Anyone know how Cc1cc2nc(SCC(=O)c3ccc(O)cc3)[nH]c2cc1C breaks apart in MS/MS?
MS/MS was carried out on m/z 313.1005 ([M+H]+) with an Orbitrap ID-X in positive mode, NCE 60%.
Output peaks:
178.056 / 100 C9H10N2S+
107.049 / 80 C7H7O+
177.048 / 44 C9H9N2S+
163.032 / 17 C8H7N2S+
147.091 / 15 C9H11N2+
150.037 / 14
179.064 / 11 C9H11N2S+
121.028 / 9 C7H5O2+
191.064 / 6 C10H11N2S+
159.091 / 5
120.080 / 5
77.038 / 3 C6H5+
95.049 / 3 C6H7O+
79.054 / 2 C6H7+
145.075 / 2 C9H9N2+
